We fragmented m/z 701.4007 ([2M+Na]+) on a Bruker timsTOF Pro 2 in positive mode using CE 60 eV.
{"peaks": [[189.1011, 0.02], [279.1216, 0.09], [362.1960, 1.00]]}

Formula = C19H25N5O
Precursor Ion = C38H50N10NaO2+
Rdbe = 10
Groups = amide, secondary amine, benzene ring, piperidine
Smiles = Cc1ccc2c(c1)CCCN2C(=O)c1nnn(C2CCNCC2)c1C
Name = 6-methyl-1-[5-methyl-1-(piperidin-4-yl)-1H-1,2,3-triazole-4-carbonyl]-1,2,3,4-tetrahydroquinoline
